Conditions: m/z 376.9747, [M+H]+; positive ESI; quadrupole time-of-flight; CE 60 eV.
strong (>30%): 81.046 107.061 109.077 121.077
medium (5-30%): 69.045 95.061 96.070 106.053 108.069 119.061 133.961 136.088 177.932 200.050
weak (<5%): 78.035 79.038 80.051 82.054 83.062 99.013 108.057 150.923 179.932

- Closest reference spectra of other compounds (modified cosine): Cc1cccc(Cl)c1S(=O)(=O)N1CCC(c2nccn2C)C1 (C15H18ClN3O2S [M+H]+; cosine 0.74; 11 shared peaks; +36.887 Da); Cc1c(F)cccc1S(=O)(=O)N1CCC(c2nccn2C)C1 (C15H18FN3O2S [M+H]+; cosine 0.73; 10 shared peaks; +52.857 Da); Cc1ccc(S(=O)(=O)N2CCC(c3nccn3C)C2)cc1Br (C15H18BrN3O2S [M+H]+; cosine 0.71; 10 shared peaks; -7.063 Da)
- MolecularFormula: C11H13BrN4O2S2
- Label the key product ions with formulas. 200.050 C7H10N3O2S+; 121.077 C7H9N2+; 109.077 C6H9N2+; 107.061 C6H7N2+; 81.046 C4H5N2+
- Which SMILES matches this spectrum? Cc1nc(S(=O)(=O)NC2CCn3ccnc3C2)sc1Br
